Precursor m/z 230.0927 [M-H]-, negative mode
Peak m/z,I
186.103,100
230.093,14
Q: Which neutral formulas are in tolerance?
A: C7H14ClN7 (+0.2 ppm), C9H17ClF3N (-0.8 ppm), C7H13F4N3O (+2.2 ppm), C12H13N3O2 (-3.5 ppm)
Q: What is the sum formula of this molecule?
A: C12H13N3O2
Q: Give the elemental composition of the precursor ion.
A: C12H12N3O2-
Q: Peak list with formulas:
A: 186.103 C11H12N3-
Q: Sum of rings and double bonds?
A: 8
Q: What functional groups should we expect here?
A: carboxylic acid; pyridine; pyrazole
Q: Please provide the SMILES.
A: Cc1nn(C)c2nc(C3CC3)cc(C(=O)O)c12
Q: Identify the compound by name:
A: 6-cyclopropyl-1,3-dimethyl-1H-pyrazolo[3,4-b]pyridine-4-carboxylic acid
Q: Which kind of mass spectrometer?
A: Orbitrap ID-X
Q: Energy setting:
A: 20% (normalized)
